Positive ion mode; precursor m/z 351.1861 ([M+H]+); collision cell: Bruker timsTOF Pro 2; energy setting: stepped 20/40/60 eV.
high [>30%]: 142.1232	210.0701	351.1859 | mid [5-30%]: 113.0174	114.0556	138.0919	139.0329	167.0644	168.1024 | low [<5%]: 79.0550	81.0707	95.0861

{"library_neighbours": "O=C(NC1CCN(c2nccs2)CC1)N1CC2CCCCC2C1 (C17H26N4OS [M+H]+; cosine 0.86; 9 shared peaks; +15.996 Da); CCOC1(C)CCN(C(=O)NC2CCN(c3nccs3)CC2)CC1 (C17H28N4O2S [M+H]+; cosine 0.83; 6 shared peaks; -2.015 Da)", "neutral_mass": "350.1776", "candidate_formulas": "C17H26N4O2S (+3.4 ppm), C13H26N4O7 (-3.8 ppm), C12H27ClN8S (+5.8 ppm), C17H23FN4O3 (+9.7 ppm); 42 CHNOPSFCl formulas within 10 ppm", "formula": "C17H26N4O2S", "fragments": "210.0701 C9H12N3OS+; 168.1024 C9H14NO2+; 167.0644 C8H11N2S+; 142.1232 C8H16NO+; 139.0329 C6H7N2S+; 138.0919 C8H12NO+; 113.0174 C4H5N2S+; 79.0550 C6H7+", "smiles": "O=C(NC1CCN(c2nccs2)CC1)N1CCC2(CCCOC2)C1"}
